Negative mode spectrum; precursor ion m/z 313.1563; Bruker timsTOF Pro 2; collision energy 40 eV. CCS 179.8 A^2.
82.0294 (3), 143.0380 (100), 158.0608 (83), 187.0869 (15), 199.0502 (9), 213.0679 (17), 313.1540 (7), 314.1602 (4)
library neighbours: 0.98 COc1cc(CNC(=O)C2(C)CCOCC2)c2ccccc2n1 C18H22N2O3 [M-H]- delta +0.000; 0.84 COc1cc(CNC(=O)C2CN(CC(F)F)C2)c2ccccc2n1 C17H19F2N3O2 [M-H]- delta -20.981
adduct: [M-H-H2O]-
formula: C18H24N2O4
name: 2-(3-hydroxyphenyl)-1-[4-(morpholine-4-carbonyl)piperidin-1-yl]ethan-1-one
smiles: O1CCN(C(=O)C2CCN(C(=O)Cc3cccc(O)c3)CC2)CC1
